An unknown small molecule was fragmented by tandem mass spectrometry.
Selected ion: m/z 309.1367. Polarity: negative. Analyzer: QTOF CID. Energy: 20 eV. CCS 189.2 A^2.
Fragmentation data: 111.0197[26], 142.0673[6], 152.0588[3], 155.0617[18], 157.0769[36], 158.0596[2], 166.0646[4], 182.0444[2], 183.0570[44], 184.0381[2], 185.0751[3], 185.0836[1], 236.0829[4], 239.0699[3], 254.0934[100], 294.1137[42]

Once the [M-H]- adduct is accounted for, M = 309.1367 + 1.0073 = 310.1440 Da.
Only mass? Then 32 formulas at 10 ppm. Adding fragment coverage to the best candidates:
C17H18N4O2 +3.2 ppm, 99%
C9H22N6O4S +5.3 ppm, 98%
C10H15FN10O +8.2 ppm, 98%
Coverage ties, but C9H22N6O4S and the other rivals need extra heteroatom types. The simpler C17H18N4O2 is right (+3.2 ppm; RDBE 11).
Annotated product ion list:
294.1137 C16H14N4O2-, loss of a methyl radical (CH3)
183.0570 C11H7N2O-, loss of C6H10N2O
157.0769 C10H9N2-, loss of C7H8N2O2
155.0617 C10H7N2-, loss of C7H10N2O2
142.0673 C10H8N-, loss of C7H9N3O2
Give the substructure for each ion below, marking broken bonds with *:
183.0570 *C(=O)NCc1ccc2ncccc2c1
157.0769 *NCc1ccc2ncccc2c1
155.0617 *NCc1ccc2ncccc2c1
142.0673 *Cc1ccc2ncccc2c1
These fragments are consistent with 3-(3-ethyl-5-methyl-1,2-oxazol-4-yl)-1-[(quinolin-6-yl)methyl]urea, C17H18N4O2 (CCc1noc(C)c1NC(=O)NCc1ccc2ncccc2c1).
